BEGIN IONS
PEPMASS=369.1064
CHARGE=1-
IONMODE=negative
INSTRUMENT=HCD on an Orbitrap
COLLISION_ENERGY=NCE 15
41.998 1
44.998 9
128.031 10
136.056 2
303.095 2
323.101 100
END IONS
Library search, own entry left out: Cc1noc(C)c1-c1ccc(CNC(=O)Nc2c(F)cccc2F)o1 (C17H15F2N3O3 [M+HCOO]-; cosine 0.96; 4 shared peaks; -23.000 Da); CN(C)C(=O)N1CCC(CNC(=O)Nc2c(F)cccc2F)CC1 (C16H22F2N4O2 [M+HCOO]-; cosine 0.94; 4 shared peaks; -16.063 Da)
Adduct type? [M+HCOO]-
What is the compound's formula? C16H15F3N2O2
Precursor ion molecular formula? C17H16F3N2O4-
Top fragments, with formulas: 323.101 C16H14F3N2O2-, 128.031 C6H4F2N-
What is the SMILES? COC(CNC(=O)Nc1c(F)cccc1F)c1cccc(F)c1
